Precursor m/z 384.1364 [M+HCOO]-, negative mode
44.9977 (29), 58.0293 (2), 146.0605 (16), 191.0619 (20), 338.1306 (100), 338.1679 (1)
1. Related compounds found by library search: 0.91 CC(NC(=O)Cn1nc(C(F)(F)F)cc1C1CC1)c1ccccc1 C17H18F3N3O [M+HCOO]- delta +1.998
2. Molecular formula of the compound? C19H18FN3O2
3. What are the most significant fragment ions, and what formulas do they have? 338.1306 C19H17FN3O2-, 146.0605 C9H8NO-
4. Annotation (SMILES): Cn1cc(C(=O)NC(CC(N)=O)c2ccccc2)c2cc(F)ccc21
5. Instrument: Orbitrap ID-X
6. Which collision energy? 20% (normalized)
